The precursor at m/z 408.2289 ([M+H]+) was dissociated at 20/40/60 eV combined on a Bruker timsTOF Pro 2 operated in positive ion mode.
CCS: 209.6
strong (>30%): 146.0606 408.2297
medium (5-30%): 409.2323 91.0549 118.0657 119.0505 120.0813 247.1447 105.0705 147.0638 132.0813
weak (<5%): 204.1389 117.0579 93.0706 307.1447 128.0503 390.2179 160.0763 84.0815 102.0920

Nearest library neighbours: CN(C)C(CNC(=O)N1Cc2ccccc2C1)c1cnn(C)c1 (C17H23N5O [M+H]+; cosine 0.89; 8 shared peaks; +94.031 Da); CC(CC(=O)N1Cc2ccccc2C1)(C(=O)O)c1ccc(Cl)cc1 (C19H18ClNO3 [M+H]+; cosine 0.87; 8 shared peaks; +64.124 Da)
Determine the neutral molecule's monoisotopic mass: 407.2209
Possible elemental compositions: C24H29N3O3 (+1.8 ppm), C19H29F4N3O2 (+5.0 ppm), C19H38ClN3S2 (+5.0 ppm), C19H27F2N7O (-7.1 ppm), C18H34ClN3O5 (+7.2 ppm); 63 CHNOPSFCl formulas within 10 ppm
Give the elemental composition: C24H29N3O3
PRECURSOR_FORMULA: C24H30N3O3+
Fragment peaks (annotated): 146.0606 C9H8NO+; 120.0813 C8H10N+; 119.0505 C8H7O+; 118.0657 C8H8N+; 91.0549 C7H7+
Identify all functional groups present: amide, alcohol, tertiary amine, benzene ring, piperidine
Give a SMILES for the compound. O=C(NCc1ccccc1CN1CCC(O)CC1)C(=O)Nc1ccc2c(c1)CCC2
Title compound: N-(2,3-dihydro-1H-inden-5-yl)-N'-({2-[(4-hydroxypiperidin-1-yl)methyl]phenyl}methyl)ethanediamide
